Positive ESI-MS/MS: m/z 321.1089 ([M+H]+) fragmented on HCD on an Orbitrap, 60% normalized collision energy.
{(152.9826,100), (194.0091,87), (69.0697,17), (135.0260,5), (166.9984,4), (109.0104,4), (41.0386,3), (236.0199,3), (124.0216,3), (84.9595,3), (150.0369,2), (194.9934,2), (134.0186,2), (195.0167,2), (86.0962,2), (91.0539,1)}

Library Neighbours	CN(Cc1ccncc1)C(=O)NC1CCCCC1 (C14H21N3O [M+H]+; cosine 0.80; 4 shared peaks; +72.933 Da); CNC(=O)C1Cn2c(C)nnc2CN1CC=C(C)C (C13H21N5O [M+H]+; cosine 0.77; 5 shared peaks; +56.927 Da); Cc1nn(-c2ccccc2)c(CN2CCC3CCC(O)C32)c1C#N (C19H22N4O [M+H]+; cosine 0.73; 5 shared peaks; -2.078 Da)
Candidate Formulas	C16H20N2OS2 (-0.3 ppm), C8H22ClFN6S2 (-1.2 ppm), C18H15F3O2 (-2.5 ppm), C13H21FN2O2S2 (-3.8 ppm); 35 CHNOPSFCl formulas within 5 ppm
Formula	C16H20N2OS2
Groups	amide, thiophene, thiazole
Smiles	Cc1nc(-c2cccs2)c(CCC(=O)NC2CCCC2)s1
